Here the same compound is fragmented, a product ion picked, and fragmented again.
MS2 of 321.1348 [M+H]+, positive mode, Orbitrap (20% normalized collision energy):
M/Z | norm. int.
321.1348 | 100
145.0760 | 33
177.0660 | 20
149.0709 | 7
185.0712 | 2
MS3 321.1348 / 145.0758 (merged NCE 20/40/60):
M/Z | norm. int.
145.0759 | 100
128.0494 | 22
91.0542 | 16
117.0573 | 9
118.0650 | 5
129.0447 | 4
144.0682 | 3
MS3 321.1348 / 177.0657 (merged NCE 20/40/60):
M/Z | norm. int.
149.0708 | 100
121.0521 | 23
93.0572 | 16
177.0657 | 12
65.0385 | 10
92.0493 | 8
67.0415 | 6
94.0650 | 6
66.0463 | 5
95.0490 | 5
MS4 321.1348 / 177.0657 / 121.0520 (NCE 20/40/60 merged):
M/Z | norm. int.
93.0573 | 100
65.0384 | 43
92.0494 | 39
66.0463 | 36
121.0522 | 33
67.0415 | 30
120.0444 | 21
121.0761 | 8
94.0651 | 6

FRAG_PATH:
C18H17N4O2+, minus C9H8N2O2 gives C9H9N2+
C18H17N4O2+, minus C9H8N2 gives C9H9N2O2+, minus C2H2NO gives C7H7NO+
1. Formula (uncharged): C18H16N4O2
2. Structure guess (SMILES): O=C(Cn1nc(C2CC2)ccc1=O)Nc1cccc2ncccc12
